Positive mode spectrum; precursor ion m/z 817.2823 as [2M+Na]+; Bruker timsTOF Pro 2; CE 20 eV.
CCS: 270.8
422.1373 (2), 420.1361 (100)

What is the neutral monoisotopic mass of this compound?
397.1460
MolecularFormula:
C21H23N3O3S
DBE:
12
